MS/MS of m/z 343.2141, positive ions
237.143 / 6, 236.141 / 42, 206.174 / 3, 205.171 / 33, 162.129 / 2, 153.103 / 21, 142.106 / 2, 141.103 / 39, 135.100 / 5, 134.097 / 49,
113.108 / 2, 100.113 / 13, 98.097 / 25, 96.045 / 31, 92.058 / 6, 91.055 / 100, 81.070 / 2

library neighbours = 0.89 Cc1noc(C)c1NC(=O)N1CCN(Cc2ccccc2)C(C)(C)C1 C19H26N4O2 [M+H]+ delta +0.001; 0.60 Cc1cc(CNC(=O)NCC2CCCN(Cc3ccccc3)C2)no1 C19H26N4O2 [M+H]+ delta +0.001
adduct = [M+H]+
neutral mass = 342.2056
candidate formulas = C19H26N4O2 (+3.6 ppm), C19H34OS2 (+5.0 ppm), C16H30N4O2S (-6.2 ppm); 31 CHNOPSFCl formulas within 10 ppm
formula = C19H26N4O2
fragments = 236.141 C12H18N3O2+, 205.171 C13H21N2+, 141.103 C7H13N2O+, 134.097 C9H12N+, 91.055 C7H7+
diagnostic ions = 91.055 = benzyl/tropylium
rdbe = 9
smiles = Cc1cc(CNC(=O)N2CCN(Cc3ccccc3)C(C)(C)C2)on1
instrument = Bruker timsTOF Pro 2
collision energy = 40 eV
ccs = 180.0
